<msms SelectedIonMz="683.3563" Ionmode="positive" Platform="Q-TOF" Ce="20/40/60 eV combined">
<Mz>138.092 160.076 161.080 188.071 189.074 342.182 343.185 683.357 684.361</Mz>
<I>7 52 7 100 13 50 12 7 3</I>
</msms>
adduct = [2M+H]+
formula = C19H23N3O3
smiles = O=C1c2ccccc2CCN1CC(=O)NC12CCCCC1NC(=O)C2
